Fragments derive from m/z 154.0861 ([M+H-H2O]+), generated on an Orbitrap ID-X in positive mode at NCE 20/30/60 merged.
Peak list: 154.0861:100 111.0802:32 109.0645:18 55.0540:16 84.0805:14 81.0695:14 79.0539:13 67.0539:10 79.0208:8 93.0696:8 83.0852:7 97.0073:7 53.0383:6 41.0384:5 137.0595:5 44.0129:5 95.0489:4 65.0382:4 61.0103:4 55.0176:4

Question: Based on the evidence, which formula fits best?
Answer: C8H13NO3
Question: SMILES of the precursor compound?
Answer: CC1(CCC(=O)O)CCC(=O)N1
